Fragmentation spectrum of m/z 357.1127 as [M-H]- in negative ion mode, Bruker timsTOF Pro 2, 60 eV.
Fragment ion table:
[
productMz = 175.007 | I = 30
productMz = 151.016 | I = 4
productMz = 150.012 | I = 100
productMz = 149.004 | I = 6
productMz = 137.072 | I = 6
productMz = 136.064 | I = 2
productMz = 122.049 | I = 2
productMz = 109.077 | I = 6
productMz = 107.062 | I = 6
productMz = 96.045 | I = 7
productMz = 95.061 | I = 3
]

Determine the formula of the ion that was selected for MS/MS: C18H18ClN4O2-. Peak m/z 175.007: C9H4ClN2-. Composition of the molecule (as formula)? C18H19ClN4O2. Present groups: amide, benzene ring, indole, morpholine, pyrazole, aryl chloride. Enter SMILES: Cc1n[nH]c(C)c1C1COCCN1C(=O)c1[nH]c2ccccc2c1Cl.
